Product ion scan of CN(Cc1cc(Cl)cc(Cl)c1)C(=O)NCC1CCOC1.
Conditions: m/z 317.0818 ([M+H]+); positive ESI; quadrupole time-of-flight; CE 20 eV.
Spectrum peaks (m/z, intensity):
317.0822 (100); 215.9985 (9); 190.0191 (47); 158.9767 (99)
Collision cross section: 172.1
